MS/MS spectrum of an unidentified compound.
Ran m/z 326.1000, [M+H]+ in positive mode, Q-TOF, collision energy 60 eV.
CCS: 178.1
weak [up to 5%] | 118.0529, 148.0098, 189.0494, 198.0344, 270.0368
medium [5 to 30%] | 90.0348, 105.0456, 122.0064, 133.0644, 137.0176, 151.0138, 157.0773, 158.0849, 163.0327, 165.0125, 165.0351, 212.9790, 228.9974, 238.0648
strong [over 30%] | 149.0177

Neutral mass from [M+H]+: 326.1000 - 1.0073 = 325.0927 Da.
With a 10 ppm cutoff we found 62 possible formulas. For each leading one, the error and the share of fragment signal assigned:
C14H19N3O2S2 +2.6 ppm, 100%
C12H21FNO4PS +4.4 ppm, 91%
C13H15N3O7 +5.3 ppm, 94%
Final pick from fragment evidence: C14H19N3O2S2, at +2.6 ppm, RDBE 7.
Fragment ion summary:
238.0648 C10H12N3O2S+, loss of C4H8S
228.9974 C7H7N3O2S2+, loss of C7H13
212.9790 C7H5N2O2S2+, loss of C7H15N
158.0849 C10H10N2+, loss of C4H10NO2S2
157.0773 C10H9N2+, loss of C4H11NO2S2
Structural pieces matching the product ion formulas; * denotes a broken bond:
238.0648 *c1nc2cc(S(N)(=O)=O)ccc2n1CCC
228.9974 *Sc1nc2cc(S(N)(=O)=O)ccc2n1*
158.0849 *c1ccc2c(c1)nc(*)n2CCC
157.0773 *c1ccc2c(c1)nc(*)n2CCC
The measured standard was 2-[(2-methylprop-2-en-1-yl)sulfanyl]-1-propyl-1H-1,3-benzodiazole-5-sulfonamide (C14H19N3O2S2), SMILES c1(SCC(=C)C)nc2cc(S(N)(=O)=O)ccc2n1CCC.
